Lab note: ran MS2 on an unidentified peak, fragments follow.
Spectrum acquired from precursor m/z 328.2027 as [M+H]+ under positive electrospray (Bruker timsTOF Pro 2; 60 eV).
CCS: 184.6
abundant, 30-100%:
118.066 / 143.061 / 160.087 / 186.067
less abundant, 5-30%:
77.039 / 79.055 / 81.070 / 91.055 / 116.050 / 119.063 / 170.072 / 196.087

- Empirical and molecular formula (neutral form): C19H25N3O2
- Structural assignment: CC1OCCCC1C(=O)Nc1cc(-c2ccccc2)nn1C(C)C
- Putative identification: 2-methyl-N-[3-phenyl-1-(propan-2-yl)-1H-pyrazol-5-yl]oxane-3-carboxamide
